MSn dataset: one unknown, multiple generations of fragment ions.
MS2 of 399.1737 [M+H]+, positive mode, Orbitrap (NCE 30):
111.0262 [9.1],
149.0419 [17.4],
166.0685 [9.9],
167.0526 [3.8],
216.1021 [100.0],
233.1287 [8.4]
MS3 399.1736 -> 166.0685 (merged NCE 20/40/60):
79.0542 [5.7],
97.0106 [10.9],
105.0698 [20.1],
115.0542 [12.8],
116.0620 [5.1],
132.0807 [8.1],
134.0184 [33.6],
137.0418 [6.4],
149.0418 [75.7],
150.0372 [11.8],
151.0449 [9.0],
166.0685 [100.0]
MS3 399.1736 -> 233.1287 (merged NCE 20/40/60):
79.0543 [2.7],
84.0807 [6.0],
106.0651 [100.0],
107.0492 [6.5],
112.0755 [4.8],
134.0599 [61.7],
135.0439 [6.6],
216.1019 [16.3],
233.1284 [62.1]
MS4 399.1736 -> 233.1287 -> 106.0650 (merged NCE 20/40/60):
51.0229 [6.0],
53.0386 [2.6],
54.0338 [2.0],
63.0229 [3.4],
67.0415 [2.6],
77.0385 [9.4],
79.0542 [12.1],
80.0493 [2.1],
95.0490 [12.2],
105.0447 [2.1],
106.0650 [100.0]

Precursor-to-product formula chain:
C22H27N2O3S+ -(C13H15NO3)-> C9H12NS+
C22H27N2O3S+ -(C9H10OS)-> C13H17N2O2+ -(C6H9NO2)-> C7H8N+
Formula: C22H26N2O3S
Smiles: CC1(CNC(=O)c2ccc(CN3CCCCC3=O)cc2)OCCc2sccc21
